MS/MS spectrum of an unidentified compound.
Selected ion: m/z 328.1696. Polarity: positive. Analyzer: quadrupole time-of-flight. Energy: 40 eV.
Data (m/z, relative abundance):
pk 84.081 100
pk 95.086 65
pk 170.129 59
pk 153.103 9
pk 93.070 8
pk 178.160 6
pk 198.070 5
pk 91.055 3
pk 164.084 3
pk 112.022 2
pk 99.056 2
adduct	[M+H]+
neutral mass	327.1617
precursor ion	C15H26N3O3S+
fragments	198.070 C8H12N3OS+; 170.129 C8H16N3O+; 153.103 C8H13N2O+; 95.086 C7H11+; 93.070 C7H9+; 84.081 C5H10N+
diagnostic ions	84.081 = tetrahydropyridinium (piperidine type)
formula	C15H25N3O3S
rdbe	5
groups	sulfonamide, urea, piperidine
smiles	O=C1NCCN1C1CCCN(S(=O)(=O)C2CC3CCCC32)C1
